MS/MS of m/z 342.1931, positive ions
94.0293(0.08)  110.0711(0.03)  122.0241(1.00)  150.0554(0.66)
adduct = [M+H]+
formula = C18H23N5O2
fragments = 150.0554 C8H8NO2+; 122.0241 C6H4NO2+; 94.0293 C5H4NO+
groups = amide, pyridine, piperidine
smiles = CCOc1ccc(C(=O)N2CCC(Nc3ccc(C)nn3)CC2)cn1
instrument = Bruker timsTOF Pro 2
collision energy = 40 eV
ccs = 186.5
